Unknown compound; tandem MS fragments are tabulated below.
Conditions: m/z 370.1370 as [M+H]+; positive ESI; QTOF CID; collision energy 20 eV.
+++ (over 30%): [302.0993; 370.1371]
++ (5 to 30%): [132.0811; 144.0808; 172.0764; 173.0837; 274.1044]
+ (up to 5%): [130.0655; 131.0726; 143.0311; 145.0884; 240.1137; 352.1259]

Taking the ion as [M+H]+, the neutral mass is 370.1370 - 1.0073 = 369.1297 Da.
Mass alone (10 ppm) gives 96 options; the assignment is C20H17F2N3O2, error +2.3 ppm, RDBE 13.
The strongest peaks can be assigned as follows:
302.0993 C17H14F2NO2+, loss of C3H4N2
274.1044 C16H14F2NO+, loss of C4H4N2O
173.0837 C11H11NO+, loss of C9H7F2N2O
144.0808 C10H10N+, loss of C10H8F2N2O2
132.0811 C9H10N+, loss of C11H8F2N2O2
Rough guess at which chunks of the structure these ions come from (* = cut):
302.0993 *C1Cc2ccccc2N(C(=O)COc2ccc(F)cc2F)C1
173.0837 *CC(=O)N1CC(*)Cc2ccccc21
132.0811 *C1Cc2ccccc2N(*)C1
Record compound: 2-(2,4-difluorophenoxy)-1-[3-(1H-pyrazol-1-yl)-1,2,3,4-tetrahydroquinolin-1-yl]ethan-1-one [C20H17F2N3O2] O=C(COc1ccc(F)cc1F)N1CC(n2cccn2)Cc2ccccc21
